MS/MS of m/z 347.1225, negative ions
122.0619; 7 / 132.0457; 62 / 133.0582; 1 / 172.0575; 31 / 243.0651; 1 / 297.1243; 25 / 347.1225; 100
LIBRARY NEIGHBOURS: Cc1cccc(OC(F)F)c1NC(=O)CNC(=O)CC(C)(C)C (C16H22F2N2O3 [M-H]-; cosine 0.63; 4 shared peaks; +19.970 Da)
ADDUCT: [M-H]-
FORMULA: C18H18F2N2O3
FRAGMENTS: 297.1243 C17H17N2O3-, 172.0575 C8H8F2NO-, 132.0457 C8H6NO-
SMILES: Cc1cccc(OC(F)F)c1NC(=O)C(=O)NCCc1ccccc1
INSTRUMENT: Bruker timsTOF Pro 2
COLLISION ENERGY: 20 eV
CCS: 182.4
